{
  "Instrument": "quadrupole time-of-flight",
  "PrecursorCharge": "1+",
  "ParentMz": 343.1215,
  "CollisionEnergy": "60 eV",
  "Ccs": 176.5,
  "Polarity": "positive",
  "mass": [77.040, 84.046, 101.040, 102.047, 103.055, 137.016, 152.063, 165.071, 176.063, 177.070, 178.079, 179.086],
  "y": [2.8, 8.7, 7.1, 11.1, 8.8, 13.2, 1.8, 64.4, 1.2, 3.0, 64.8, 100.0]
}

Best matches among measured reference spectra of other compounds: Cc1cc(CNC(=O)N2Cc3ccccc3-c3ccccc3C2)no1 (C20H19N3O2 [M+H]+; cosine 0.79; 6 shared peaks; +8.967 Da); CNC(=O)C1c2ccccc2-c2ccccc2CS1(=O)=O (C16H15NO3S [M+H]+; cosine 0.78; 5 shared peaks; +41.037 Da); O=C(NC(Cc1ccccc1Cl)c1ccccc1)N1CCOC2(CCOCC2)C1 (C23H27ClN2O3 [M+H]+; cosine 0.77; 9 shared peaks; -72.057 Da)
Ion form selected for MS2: [M+H]+
Formulas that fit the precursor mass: C14H16F2N4O4 (+0.8 ppm), C19H19ClN2O2 (+2.1 ppm), C17H24ClO3P (-2.7 ppm); 78 CHNOPSFCl formulas within 10 ppm
What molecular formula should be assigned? C19H19ClN2O2
Identify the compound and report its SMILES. O=C1CCC(C(=O)NC(Cc2ccccc2Cl)c2ccccc2)N1
